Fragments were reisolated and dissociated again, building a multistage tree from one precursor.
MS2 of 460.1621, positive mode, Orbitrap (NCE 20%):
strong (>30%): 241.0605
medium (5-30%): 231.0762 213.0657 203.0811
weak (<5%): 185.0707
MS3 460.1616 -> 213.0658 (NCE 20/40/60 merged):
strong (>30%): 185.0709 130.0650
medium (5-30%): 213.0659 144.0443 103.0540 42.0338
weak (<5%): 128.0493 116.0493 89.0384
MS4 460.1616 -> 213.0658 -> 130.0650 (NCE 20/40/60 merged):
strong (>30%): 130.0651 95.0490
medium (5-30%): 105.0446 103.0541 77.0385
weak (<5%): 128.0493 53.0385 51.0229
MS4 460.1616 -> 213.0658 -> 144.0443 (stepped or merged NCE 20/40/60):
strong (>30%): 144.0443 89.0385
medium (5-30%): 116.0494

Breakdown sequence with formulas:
C24H22N5O5+ -(C12H13N3O3)-> C12H9N2O2+ -(C3HNO2)-> C9H8N+
C24H22N5O5+ -(C12H13N3O3)-> C12H9N2O2+ -(C3H3NO)-> C9H6NO+
1. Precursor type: [M+H]+
2. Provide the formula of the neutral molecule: C24H21N5O5
3. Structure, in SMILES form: CC1(c2cccc(CNC(=O)CN3C(=O)Cn4c(cc5ccccc54)C3=O)c2)NC(=O)NC1=O
